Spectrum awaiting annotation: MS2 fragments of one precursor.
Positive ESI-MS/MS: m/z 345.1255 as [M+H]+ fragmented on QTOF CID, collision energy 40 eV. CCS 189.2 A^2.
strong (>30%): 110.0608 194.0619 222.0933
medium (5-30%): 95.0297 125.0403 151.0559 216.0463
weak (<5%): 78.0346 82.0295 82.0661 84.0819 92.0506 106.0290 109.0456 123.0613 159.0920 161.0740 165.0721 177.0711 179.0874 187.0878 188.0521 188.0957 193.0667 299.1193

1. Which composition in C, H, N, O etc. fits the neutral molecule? C18H17FN2O4
2. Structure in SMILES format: O=C(O)c1ccc(C(=O)N2CCC(Oc3ccc(F)cc3)CC2)cn1
3. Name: 5-[4-(4-fluorophenoxy)piperidine-1-carbonyl]pyridine-2-carboxylic acid
